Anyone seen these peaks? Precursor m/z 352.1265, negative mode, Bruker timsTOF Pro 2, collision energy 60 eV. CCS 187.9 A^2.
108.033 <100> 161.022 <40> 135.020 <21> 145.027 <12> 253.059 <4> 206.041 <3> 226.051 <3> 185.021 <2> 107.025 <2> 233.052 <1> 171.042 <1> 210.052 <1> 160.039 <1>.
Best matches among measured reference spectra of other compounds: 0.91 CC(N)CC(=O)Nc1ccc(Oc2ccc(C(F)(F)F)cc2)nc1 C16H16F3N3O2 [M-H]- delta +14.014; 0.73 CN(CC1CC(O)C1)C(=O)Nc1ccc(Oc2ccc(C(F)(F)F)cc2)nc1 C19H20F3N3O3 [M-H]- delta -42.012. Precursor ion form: [M-H]-. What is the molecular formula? C17H18F3N3O2. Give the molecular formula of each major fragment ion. 253.059 C12H8F3N2O-; 161.022 C7H4F3O-; 145.027 C7H4F3-; 135.020 C6H3N2O2-; 108.033 C5H4N2O-. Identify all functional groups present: amide; primary amine; benzene ring; pyridine; trifluoromethyl. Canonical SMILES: CC(N)C(C)C(=O)Nc1ccc(Oc2ccc(C(F)(F)F)cc2)nc1.
